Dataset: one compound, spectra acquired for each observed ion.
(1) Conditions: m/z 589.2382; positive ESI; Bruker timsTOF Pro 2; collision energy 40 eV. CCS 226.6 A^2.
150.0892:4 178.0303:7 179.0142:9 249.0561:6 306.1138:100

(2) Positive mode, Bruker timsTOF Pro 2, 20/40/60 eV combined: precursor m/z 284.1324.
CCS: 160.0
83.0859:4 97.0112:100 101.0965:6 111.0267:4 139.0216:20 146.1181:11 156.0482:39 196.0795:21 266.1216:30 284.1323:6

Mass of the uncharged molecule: 283.1245 from 589.2382 as [2M+Na]+; 283.1251 from 284.1324 as [M+H]+.
- Composition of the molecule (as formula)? C14H21NO3S
- What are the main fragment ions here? from the [2M+Na]+ precursor, 306.1138 C14H21NNaO3S+, 178.0303 C7H9NNaOS+, 150.0892 C7H13NNaO+
- Compound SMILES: CC(C)(C(=O)O)C(C)(C)NC(=O)CCc1cccs1
- Which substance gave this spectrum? 2,2,3-trimethyl-3-[3-(thiophen-2-yl)propanamido]butanoic acid
